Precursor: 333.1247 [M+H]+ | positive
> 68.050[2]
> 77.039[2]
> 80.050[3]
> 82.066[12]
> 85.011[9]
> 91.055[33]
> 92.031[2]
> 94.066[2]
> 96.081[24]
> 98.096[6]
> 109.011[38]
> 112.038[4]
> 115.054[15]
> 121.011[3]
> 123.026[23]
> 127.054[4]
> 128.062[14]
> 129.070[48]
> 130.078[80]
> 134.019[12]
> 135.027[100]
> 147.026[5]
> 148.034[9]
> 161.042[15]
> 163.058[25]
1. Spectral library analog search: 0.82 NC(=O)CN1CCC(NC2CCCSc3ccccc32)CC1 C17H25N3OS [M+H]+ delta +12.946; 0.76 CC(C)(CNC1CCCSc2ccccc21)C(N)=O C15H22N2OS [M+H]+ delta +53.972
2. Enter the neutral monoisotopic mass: 332.1170
3. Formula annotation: C15H19F3N2OS
4. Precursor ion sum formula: C15H20F3N2OS+
5. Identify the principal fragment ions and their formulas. 163.058 C10H11S+, 135.027 C8H7S+, 109.011 C6H5S+
6. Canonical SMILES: O=C(CN1CCC(CSc2ccccc2)C1)NCC(F)(F)F
7. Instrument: Bruker timsTOF Pro 2
8. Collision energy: 60 eV
9. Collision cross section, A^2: 174.4
